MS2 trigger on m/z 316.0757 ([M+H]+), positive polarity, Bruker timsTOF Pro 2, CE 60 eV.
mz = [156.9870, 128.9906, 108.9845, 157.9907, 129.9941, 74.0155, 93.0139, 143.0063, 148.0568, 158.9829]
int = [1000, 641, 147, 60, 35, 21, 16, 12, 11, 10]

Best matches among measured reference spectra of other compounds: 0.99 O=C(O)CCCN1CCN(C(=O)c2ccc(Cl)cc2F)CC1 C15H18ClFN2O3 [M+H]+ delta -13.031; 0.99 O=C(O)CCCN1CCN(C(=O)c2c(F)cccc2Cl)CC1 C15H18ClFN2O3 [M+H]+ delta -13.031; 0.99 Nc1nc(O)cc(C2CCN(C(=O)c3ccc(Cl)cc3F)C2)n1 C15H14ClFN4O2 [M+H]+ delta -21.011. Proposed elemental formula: C14H15ClFNO4. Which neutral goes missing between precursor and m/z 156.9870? C7H13NO3. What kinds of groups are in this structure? carboxylic acid, amide, methoxy, benzene ring, pyrrolidine, aryl fluoride, aryl chloride. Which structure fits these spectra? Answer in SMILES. c1ccc(Cl)c(C(=O)N2CCCC2(COC)C(=O)O)c1F.
